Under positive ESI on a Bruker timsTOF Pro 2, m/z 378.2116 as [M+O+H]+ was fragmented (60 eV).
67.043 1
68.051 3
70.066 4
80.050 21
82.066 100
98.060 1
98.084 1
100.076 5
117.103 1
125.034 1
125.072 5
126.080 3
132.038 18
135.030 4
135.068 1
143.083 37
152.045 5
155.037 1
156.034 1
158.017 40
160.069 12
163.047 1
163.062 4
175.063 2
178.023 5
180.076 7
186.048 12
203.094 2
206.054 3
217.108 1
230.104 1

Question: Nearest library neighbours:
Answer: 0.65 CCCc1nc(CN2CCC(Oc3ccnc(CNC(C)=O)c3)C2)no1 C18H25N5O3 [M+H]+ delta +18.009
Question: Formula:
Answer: C16H26F3N5O
Question: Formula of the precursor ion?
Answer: C16H27F3N5O2+
Question: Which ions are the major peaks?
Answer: 178.023 C5H3F3N3O+; 163.062 C7H7N4O+; 100.076 C5H10NO+; 82.066 C5H8N+; 70.066 C4H8N+
Question: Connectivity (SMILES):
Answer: C(=O)(NCC1CCN(C(C)(C)C)C1)Nc1cnn(CC)c1C(F)(F)F
